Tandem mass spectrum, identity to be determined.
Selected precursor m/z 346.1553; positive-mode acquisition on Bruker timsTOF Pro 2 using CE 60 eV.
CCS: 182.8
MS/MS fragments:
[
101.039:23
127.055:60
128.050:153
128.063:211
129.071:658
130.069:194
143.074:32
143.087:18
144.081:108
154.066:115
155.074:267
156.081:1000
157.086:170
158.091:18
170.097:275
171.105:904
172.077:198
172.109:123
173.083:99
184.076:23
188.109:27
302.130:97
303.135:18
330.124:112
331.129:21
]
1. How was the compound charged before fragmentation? [M+H]+
2. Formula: C21H19N3O2
3. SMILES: Cc1nc2cc(NC(=O)c3cc(C(C)C)nc4ccccc34)ccc2o1
